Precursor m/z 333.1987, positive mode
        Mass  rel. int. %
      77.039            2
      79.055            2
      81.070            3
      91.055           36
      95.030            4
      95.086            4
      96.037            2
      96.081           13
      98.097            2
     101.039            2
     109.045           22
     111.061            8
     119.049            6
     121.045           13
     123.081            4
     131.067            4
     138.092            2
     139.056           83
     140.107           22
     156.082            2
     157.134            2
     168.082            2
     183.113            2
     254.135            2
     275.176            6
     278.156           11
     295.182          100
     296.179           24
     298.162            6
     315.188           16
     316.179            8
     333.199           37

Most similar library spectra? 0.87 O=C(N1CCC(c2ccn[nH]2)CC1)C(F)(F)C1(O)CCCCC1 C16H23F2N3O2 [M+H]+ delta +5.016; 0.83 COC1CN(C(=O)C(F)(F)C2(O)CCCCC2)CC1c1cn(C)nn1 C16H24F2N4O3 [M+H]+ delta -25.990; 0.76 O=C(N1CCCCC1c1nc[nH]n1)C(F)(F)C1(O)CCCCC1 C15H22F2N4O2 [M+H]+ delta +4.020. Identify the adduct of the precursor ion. [M+H]+. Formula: C16H26F2N2O3. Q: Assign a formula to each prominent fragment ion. 315.188 C16H25F2N2O2+, 278.156 C16H21FNO2+, 140.107 C8H14NO+, 139.056 C8H8FO+, 111.061 C7H8F+, 109.045 C7H6F+, 96.081 C6H10N+, 91.055 C7H7+. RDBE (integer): 4. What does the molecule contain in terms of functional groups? amide, alcohol. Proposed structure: NC(=O)CC1CCCN(C(=O)C(F)(F)C2(O)CCCCC2)CC1. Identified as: 2-{1-[2,2-difluoro-2-(1-hydroxycyclohexyl)acetyl]azepan-4-yl}acetamide. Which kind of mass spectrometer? Bruker timsTOF Pro 2. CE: stepped 20/40/60 eV. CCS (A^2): 172.0.
